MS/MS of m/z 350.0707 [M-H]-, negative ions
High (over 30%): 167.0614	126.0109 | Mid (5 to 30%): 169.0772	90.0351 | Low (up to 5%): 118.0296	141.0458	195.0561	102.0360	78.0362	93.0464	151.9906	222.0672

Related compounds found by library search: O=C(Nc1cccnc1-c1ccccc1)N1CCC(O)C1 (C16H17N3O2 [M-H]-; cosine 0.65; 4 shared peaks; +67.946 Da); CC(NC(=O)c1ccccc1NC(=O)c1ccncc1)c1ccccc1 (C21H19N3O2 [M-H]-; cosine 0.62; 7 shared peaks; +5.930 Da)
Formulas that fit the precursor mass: C14H17ClF3N3S (-1.2 ppm), C19H14ClN3O2 (+1.5 ppm), C10H20Cl2FN3O5 (+4.5 ppm), C12H19ClFN5S2 (+7.2 ppm), C10H21ClF2N3O2PS (+8.9 ppm); 102 CHNOPSFCl formulas within 10 ppm
Neutral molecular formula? C19H14ClN3O2
Which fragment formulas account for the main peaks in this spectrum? 195.0561 C12H7N2O-; 169.0772 C11H9N2-; 167.0614 C11H7N2-; 126.0109 C6H5ClN-; 118.0296 C7H4NO-; 90.0351 C6H4N-
Compound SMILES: O=C(Nc1ccccc1C(=O)Nc1cccc(Cl)c1)c1ccccn1
MS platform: Bruker timsTOF Pro 2
Energy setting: 60 eV
CCS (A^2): 177.9
